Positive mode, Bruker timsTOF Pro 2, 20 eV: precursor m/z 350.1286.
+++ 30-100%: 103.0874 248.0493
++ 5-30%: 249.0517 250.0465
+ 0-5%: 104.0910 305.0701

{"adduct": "[M+H]+", "neutral_mass": "349.1209", "candidate_formulas": "C14H27Cl2F2NS (+1.1 ppm), C15H19N5O3S (+1.3 ppm), C9H19ClF3N7O2 (-7.9 ppm), C10H23ClF2N5O2P (-9.4 ppm); 79 CHNOPSFCl formulas within 10 ppm", "formula": "C15H19N5O3S", "fragments": "305.0701 C13H13N4O3S+; 248.0493 C11H10N3O2S+; 103.0874 C4H11N2O+", "smiles": "CCNC(=O)CNC(=O)Nc1nnc(Cc2cccc(OC)c2)s1", "name": "N-ethyl-2-[({5-[(3-methoxyphenyl)methyl]-1,3,4-thiadiazol-2-yl}carbamoyl)amino]acetamide"}
